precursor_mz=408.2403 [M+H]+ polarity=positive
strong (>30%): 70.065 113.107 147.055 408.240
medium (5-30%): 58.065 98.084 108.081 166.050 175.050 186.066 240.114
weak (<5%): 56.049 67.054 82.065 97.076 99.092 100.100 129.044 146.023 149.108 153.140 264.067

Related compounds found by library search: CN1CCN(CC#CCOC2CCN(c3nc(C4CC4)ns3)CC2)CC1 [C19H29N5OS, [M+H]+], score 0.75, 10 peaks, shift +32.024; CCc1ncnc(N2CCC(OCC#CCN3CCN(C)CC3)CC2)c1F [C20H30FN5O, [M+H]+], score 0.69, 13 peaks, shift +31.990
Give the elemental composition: C23H29N5O2
Peak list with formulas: 240.114 C14H14N3O+, 186.066 C10H8N3O+, 113.107 C6H13N2+, 108.081 C7H10N+, 98.084 C5H10N2+, 97.076 C5H9N2+, 70.065 C4H8N+, 58.065 C3H8N+
Any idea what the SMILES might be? CN1CCN(CC#CCOC2CCN(C(=O)c3cnc4ccccc4n3)CC2)CC1
Instrument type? Orbitrap ID-X
Collision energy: NCE 20/45/60 merged
